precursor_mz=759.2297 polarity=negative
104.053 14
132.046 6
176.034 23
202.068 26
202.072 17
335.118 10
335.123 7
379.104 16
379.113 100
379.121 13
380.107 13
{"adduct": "[2M-H]-", "formula": "C21H20N2O3S", "fragments": "335.123 C20H19N2OS-, 132.046 C8H6NO-", "smiles": "Cc1ccc(-c2nc(CC(=O)NCc3cccc(C(=O)O)c3)cs2)c(C)c1", "instrument": "Bruker timsTOF Pro 2", "collision_energy": "60 eV", "ccs": "262.9"}
